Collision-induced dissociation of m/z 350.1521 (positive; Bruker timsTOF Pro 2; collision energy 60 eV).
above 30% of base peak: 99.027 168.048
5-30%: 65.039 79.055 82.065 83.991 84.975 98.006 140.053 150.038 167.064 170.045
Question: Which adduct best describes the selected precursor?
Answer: [M+H]+
Question: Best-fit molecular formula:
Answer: C15H22F3N3OS
Question: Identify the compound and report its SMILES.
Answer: CC(C)Cc1nc(C(=O)N2CCN(C(C)C(F)(F)F)CC2)cs1
Question: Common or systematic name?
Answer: 1-[2-(2-methylpropyl)-1,3-thiazole-4-carbonyl]-4-(1,1,1-trifluoropropan-2-yl)piperazine
